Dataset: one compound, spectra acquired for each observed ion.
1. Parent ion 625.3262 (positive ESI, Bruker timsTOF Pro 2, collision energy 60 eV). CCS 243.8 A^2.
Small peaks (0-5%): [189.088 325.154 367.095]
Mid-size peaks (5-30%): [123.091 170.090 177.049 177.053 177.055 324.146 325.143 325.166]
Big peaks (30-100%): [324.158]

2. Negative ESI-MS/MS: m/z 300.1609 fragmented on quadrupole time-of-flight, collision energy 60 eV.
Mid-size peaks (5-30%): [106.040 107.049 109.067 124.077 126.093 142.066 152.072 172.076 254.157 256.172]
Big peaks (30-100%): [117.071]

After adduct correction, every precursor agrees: 301.1685 from 625.3262 as [2M+Na]+, 301.1682 from 300.1609 as [M-H]-.
Q: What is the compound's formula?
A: C18H23NO3
Q: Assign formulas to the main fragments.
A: from the [2M+Na]+ precursor, 324.158 C18H23NNaO3+, 177.053 C8H10NaO3+
Q: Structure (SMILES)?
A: O=C(O)C1CCCC(C(=O)NCc2ccc(C3CC3)cc2)C1
